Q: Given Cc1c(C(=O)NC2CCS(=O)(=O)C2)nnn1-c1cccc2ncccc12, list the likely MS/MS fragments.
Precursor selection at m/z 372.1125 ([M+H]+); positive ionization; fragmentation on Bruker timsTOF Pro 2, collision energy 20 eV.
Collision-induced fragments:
**>30%** 171.0557 183.0921 209.0714 344.1072 372.1124
**5-30%** 181.0765 225.0891 226.0967 237.0779 252.1141 346.1051
**<5%** 169.0754 211.0868 316.1121
